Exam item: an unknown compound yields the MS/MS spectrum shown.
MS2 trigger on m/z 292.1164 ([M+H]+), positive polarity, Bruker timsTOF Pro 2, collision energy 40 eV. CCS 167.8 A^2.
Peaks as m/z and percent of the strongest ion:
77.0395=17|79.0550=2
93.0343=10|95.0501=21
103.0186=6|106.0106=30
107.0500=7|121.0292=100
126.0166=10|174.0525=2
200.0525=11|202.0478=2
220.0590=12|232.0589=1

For [M+H]+ the neutral molecule weighs 292.1164 - 1.0073 = 291.1091.
Elemental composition C13H16F3NO3 (+3.1 ppm, RDBE 5), picked from 32 formulas within 10 ppm.
Fragment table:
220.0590 C9H9F3NO2+, loss of C4H8O
126.0166 C3H3F3NO+, loss of C10H14O2
106.0106 C3H2F2NO+, loss of C10H15FO2
Bond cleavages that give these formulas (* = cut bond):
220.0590 *Oc1ccc(C(=O)NCC(F)(F)F)cc1
126.0166 *C(=O)NCC(F)(F)F
Formula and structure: C13H16F3NO3; CCC(O)COc1ccc(C(=O)NCC(F)(F)F)cc1
